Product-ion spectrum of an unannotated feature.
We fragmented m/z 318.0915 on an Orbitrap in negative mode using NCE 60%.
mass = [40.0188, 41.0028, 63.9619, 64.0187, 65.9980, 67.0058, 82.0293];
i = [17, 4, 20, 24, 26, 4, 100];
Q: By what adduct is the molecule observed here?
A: [M-H]-
Q: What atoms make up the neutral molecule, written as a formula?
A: C15H17N3O3S
Q: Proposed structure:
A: CCCN(Cc1ccc(C#N)cc1)S(=O)(=O)Cc1ccno1
